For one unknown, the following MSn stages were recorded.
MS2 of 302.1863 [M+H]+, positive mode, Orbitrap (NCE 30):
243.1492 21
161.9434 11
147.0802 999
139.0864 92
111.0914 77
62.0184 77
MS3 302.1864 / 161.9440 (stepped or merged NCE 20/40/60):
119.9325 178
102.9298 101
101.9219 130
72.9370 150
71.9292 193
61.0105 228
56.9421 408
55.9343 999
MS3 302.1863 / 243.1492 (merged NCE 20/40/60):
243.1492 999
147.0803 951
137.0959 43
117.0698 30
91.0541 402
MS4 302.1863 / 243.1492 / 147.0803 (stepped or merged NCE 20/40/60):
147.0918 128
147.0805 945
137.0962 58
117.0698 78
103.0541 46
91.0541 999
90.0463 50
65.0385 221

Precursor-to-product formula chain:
C17H24N3O2+, minus C2H5NO gives C15H19N2O+, minus C5H8N2 gives C10H11O+
Anyone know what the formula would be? C17H23N3O2. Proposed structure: C1CN(C2CN(C(=O)c3ccc(CCC)cc3)C2)CC(=O)N1.
